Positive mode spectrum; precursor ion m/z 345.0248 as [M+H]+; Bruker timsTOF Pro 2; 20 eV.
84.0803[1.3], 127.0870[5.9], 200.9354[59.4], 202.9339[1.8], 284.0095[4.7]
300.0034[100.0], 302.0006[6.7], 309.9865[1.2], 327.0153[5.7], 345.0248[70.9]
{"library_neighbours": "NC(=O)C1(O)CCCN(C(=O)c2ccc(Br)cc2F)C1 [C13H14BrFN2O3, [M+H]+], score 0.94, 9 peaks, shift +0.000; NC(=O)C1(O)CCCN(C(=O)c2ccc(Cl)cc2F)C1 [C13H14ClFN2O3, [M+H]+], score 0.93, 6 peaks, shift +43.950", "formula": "C13H14BrFN2O3", "smiles": "NC(=O)C1(O)CCCN(C(=O)c2cc(F)ccc2Br)C1"}
